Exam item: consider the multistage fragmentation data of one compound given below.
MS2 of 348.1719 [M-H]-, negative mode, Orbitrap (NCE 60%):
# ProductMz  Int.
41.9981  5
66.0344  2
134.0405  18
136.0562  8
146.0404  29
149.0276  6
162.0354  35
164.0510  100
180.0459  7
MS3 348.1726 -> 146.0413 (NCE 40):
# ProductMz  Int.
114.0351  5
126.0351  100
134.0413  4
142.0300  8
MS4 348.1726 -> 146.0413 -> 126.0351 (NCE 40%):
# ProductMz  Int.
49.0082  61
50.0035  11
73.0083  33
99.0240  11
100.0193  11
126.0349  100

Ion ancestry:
C18H23FN3O3- -(C9H18N2O3)-> C9H5FN- -(FH)-> C9H4N-
FORMULA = C18H24FN3O3
SMILES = CC1(C)CN(CCNC(=O)C2CC(=O)Nc3cc(F)ccc32)CCO1
